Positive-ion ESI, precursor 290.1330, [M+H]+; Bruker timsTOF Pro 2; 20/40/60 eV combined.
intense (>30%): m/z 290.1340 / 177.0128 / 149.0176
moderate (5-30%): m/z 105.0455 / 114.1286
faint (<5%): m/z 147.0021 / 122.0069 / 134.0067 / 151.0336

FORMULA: C15H19N3OS
SMILES: CCC1CCN(C(=O)c2sc3ncccc3c2N)CC1
